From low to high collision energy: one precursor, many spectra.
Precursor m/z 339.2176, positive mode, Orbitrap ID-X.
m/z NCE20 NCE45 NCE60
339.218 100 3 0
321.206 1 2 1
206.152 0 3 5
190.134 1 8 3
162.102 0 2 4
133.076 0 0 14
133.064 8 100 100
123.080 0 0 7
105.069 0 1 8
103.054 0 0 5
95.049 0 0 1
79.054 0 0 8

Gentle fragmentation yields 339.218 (C20H27N4O+) as the main ion, while stronger fragmentation makes 133.064 (C9H9O+) the main ion.
adduct	[M+H]+
fragments	133.076 C8H9N2+; 133.064 C9H9O+
formula	C20H26N4O
smiles	c1cc(CC)ccc1C(=O)NCc1cc(C)nc(N2CCCCC2)n1
